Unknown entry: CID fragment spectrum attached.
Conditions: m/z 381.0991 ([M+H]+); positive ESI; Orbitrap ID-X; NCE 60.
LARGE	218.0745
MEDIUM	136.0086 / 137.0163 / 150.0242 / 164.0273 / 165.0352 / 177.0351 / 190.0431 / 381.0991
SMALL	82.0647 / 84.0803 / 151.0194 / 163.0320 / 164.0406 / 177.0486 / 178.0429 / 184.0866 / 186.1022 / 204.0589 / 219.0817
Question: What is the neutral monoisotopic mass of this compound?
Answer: 380.0919
Question: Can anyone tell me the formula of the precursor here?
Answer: C17H16F3N4OS+
Question: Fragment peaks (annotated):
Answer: 218.0745 C11H12N3S+, 165.0352 C7H7N3S+, 164.0273 C7H6N3S+
Question: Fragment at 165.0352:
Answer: C7H7N3S+
Question: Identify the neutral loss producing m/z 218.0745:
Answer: C6H4F3NO
Question: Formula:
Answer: C17H15F3N4OS
Question: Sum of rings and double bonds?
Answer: 11
Question: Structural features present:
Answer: aniline nitrogen; pyridine; pyrrolidine; thiazole; trifluoromethyl
Question: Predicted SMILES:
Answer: c1ccc(C(F)(F)F)nc1OCC1CCN(c2nc3cnccc3s2)C1
Question: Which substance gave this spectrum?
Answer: 2-[(1-{[1,3]thiazolo[4,5-c]pyridin-2-yl}pyrrolidin-3-yl)methoxy]-6-(trifluoromethyl)pyridine
